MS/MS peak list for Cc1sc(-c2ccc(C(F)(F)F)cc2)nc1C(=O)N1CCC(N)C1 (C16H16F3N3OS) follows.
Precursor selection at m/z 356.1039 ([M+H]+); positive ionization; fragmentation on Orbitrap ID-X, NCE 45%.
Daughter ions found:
68.0491	4	C4H6N+
70.0647	59	C4H8N+
70.9946	13
98.9895	8
149.0704	4
270.0201	8	C12H7F3NOS+
288.0303	100
310.0625	9	C14H11F3N3S+
